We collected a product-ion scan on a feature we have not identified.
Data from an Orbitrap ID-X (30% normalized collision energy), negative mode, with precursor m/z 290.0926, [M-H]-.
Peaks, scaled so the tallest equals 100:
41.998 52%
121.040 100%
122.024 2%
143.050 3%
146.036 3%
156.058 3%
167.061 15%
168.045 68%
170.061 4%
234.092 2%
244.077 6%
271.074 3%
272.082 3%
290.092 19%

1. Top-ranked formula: C17H13N3O2
2. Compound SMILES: O=C(NN=Cc1c(O)ccc2ccccc12)c1ccncc1
